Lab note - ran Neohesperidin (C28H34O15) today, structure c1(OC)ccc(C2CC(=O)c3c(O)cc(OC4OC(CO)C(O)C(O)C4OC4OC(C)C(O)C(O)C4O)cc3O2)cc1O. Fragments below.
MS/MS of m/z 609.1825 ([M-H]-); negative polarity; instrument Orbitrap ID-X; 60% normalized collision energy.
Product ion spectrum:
- STRONG (> 30 %): 134.037 [C8H6O2-]	151.004 [C7H3O4-]	164.012 [C8H4O4-]	242.058 [C14H10O4-]	286.047 [C15H10O6-]	301.070 [C16H13O6-]
- MEDIUM (5–30 %): 107.014 [C6H3O2-]	125.025 [C6H5O3-]	136.017 [C7H4O3-]	149.061 [C9H9O2-]	174.032 [C10H6O3-]	199.040	201.019 [C11H5O4-]	215.035 [C12H7O4-]	257.081 [C15H13O4-]	258.052 [C14H10O5-]
